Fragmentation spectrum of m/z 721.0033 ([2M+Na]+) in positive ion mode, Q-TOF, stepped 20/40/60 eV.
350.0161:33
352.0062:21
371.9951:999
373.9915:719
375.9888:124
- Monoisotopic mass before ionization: 349.0055
- Identify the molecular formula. C12H13Cl2N3O3S
